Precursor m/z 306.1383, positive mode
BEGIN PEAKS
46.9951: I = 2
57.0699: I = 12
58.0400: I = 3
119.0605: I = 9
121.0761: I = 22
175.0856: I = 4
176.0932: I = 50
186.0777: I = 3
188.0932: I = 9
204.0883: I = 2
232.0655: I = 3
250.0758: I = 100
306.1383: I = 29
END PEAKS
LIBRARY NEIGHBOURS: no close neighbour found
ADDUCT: [M+H]+
NEUTRAL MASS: 305.1310
FORMULA: C14H19N5OS
NEUTRAL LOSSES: C4H8 (butene) to 250.0758
SMILES: Cc1cccc(-c2nc(NC(=O)CSC(C)(C)C)n[nH]2)n1
INSTRUMENT: Orbitrap ID-X
COLLISION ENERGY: merged NCE 20/30/60
